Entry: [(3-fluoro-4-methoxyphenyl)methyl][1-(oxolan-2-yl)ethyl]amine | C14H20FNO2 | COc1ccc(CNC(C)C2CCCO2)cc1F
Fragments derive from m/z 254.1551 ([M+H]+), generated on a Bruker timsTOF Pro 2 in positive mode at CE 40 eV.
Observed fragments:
> 30 %: m/z 139.056 [C8H8FO+]
5–30 %: m/z 77.039, 105.034
≤ 5 %: m/z 96.038 [C6H5F+], 109.045 [C7H6F+], 124.032 [C7H5FO+]
